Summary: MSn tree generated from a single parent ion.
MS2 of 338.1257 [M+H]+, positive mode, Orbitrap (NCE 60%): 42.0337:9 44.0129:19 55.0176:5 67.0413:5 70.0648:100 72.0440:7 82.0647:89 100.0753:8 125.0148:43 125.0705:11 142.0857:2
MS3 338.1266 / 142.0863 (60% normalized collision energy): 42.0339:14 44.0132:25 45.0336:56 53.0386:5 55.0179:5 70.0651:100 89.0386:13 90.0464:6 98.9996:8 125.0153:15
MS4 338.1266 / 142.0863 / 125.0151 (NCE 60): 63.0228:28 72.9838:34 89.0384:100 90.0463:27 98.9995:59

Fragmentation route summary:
C16H21ClN3O3+, minus C9H9ClN2O gives C7H12NO2+
Q: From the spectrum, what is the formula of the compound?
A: C16H20ClN3O3
Q: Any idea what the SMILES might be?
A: C(NC(=O)N1CCC2(CC1)NC(=O)C(C)O2)c1ccccc1Cl
